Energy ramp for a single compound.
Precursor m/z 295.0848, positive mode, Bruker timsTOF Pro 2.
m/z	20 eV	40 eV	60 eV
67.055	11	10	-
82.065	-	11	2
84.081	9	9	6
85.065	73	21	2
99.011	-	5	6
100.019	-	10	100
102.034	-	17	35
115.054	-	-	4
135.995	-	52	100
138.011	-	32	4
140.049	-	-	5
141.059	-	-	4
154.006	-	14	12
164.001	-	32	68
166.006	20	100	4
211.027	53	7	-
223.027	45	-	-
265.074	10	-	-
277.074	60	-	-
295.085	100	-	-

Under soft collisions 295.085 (C14H16ClN2O3+) leads; under hard collisions 100.019 (C7H2N+) leads.
{"adduct": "[M+H]+", "fragments": "277.074 C14H14ClN2O2+, 265.074 C13H14ClN2O2+, 223.027 C10H8ClN2O2+, 211.027 C9H8ClN2O2+, 166.006 C8H5ClNO+, 154.006 C7H5ClNO+, 138.011 C7H5ClN+, 135.995 C7H3ClN+", "formula": "C14H15ClN2O3", "smiles": "N#Cc1ccc(OCC(=O)NCC2CCCO2)cc1Cl"}
